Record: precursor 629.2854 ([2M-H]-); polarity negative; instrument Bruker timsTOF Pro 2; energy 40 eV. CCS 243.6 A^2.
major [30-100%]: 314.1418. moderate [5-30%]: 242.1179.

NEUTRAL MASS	315.1471
FORMULA	C18H21NO4
FRAGMENTS	314.1418 C18H20NO4-; 242.1179 C15H16NO2-
SMILES	C(CNC(=O)c1ccc(-c2ccc(C(C)(C)C)cc2)o1)C(=O)O
